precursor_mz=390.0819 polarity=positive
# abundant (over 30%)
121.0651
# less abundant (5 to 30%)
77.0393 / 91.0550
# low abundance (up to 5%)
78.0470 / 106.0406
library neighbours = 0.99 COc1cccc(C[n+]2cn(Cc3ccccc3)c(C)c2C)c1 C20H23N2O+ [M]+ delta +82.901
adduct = [M+H]+
formula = C18H20BrN3O2
fragments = 121.0651 C8H9O+; 91.0550 C7H7+; 77.0393 C6H5+
smiles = COc1ccc(CN(CC(=O)Nc2ccc(Br)cn2)C2CC2)cc1
instrument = Bruker timsTOF Pro 2
collision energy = 60 eV
ccs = 178.2
